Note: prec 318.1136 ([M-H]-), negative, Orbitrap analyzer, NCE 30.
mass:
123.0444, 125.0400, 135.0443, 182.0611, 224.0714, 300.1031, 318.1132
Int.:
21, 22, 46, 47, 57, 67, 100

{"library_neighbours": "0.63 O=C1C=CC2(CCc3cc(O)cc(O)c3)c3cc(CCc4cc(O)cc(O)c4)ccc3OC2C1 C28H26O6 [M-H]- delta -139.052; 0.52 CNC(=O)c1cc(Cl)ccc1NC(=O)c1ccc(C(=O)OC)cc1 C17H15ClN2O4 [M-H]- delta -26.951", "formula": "C17H18FNO4", "precursor_ion": "C17H17FNO4-", "fragments": "300.1031 C17H15FNO3-; 224.0714 C14H10NO2-; 135.0443 C8H7O2-", "neutral_losses": "H2O (water) to 300.1031", "groups": "amide, alcohol, methoxy, benzene ring, furan, aryl fluoride", "smiles": "COc1ccc(C(=O)NCC2(O)CCCc3occc32)cc1F"}
